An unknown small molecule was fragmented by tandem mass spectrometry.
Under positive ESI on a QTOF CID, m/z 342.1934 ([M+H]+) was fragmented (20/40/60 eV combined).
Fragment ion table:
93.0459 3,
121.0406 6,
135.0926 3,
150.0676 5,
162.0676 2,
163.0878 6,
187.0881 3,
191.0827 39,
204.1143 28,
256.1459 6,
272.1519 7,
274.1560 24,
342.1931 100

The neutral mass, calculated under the [M+H]+ assumption, is 342.1934 - 1.0073 = 341.1861 Da.
Of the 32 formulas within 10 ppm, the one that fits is C18H23N5O2 (+2.8 ppm, RDBE 10).
Going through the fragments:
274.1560 C15H20N3O2+, loss of C3H4N2
272.1519 C14H18N5O+, loss of C4H6O
256.1459 C15H18N3O+, loss of C3H6N2O
204.1143 C11H14N3O+, loss of C7H10N2O
191.0827 C10H11N2O2+, loss of C8H13N3
163.0878 C9H11N2O+, loss of C9H13N3O
121.0406 C6H5N2O+, loss of C12H19N3O
Likely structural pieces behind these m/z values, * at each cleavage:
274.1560 *C1CCN(C(=O)c2ccnc(NC(=O)C(C)C)c2)CC1
272.1519 *Nc1cc(C(=O)N2CCC(n3ccnc3)CC2)ccn1
204.1143 *Nc1cc(C(=O)N2CCC(*)CC2)ccn1
191.0827 *C(=O)c1ccnc(NC(=O)C(C)C)c1
What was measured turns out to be CC(C)C(=O)Nc1cc(C(=O)N2CCC(n3ccnc3)CC2)ccn1, i.e. C18H23N5O2.
